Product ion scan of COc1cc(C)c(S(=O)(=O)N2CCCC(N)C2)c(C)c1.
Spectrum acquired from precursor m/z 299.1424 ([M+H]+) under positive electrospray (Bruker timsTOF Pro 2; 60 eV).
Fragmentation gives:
77.0394 | 61 <C6H5+>; 79.0548 | 41; 91.0549 | 100 <C7H7+>; 102.0472 | 3 <C8H6+>;
103.0548 | 70 <C8H7+>; 105.0705 | 41 <C8H9+>; 108.0573 | 4; 119.0496 | 8 <C8H7O+>;
120.0574 | 20 <C8H8O+>; 121.0658 | 2 <C8H9O+>; 123.0817 | 7 <C8H11O+>; 135.0810 | 53 <C9H11O+>;
151.0766 | 4
CCS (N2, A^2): 168.9
